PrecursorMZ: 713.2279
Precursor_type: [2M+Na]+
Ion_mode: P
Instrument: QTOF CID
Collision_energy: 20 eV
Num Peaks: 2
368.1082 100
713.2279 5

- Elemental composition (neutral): C16H18F3NO4
- Annotated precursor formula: C32H36F6N2NaO8+
- Unsaturation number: 7
